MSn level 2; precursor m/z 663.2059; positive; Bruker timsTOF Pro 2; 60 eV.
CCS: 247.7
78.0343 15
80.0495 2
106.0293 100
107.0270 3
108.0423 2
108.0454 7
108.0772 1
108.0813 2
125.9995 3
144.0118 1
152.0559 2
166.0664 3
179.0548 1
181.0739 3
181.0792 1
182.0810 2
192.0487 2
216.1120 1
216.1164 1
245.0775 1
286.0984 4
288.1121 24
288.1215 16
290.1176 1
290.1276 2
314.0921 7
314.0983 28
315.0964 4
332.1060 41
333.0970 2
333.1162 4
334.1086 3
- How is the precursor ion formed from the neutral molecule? [2M+H]+
- What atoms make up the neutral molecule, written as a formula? C16H17N3O3S
- Main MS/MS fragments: 108.0454 C6H6NO+, 106.0293 C6H4NO+, 78.0343 C5H4N+
- Best-matching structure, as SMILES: Cc1nc(C2CCN(C(=O)c3cccnc3)CC2)sc1C(=O)O
